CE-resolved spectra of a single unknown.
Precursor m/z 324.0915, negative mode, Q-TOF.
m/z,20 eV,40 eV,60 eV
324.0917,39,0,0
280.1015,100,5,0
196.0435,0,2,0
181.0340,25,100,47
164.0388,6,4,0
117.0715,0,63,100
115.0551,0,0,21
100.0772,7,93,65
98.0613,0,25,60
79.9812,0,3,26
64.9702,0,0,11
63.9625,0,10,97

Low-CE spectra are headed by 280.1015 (C14H18NO3S-); high-CE spectra are headed by 117.0715 (C9H9-).
- Give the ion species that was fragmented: [M-H]-
- MolecularFormula: C15H19NO5S
- Elucidated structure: O=C(O)C(NS(=O)(=O)C1CC1c1ccccc1)C1CCCO1
